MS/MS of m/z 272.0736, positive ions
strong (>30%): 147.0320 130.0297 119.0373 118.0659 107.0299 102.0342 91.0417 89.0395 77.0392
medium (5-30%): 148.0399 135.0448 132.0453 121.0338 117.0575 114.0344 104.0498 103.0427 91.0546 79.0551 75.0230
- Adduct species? [M+H]+
- Formula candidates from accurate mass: C15H13NO2S (-1.4 ppm), C12H11F2NO4 (+2.6 ppm), C10H16F3NS2 (-4.8 ppm), C12H15Cl2N3 (+7.5 ppm); 29 CHNOPSFCl formulas within 10 ppm
- Which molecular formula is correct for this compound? C12H11F2NO4
- How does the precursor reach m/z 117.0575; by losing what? C4H5F2O4
- Which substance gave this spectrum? methyl 4-(difluoromethoxy)-5-methoxy-1H-indole-2-carboxylate
- Give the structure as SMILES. COC(=O)c1cc2c(OC(F)F)c(OC)ccc2[nH]1
- Instrument: Bruker timsTOF Pro 2
- Collision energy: 60 eV
- Collision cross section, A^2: 153.9
